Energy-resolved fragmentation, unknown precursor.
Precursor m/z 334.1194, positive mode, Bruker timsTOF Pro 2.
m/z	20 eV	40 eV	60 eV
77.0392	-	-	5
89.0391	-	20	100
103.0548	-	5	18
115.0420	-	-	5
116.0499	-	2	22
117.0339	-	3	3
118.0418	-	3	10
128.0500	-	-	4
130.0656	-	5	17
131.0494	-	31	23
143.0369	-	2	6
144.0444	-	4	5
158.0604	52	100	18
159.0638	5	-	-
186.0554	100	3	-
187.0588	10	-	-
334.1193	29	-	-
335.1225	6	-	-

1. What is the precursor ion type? [M+H]+
2. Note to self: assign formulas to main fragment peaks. 158.0604 C10H8NO+, 130.0656 C9H8N+, 116.0499 C8H6N+, 89.0391 C7H5+
3. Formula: C19H15N3O3
4. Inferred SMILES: COc1ccccc1-c1noc(-c2cc3ccccc3c(=O)n2C)n1
5. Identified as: 3-[3-(2-methoxyphenyl)-1,2,4-oxadiazol-5-yl]-2-methyl-1,2-dihydroisoquinolin-1-one
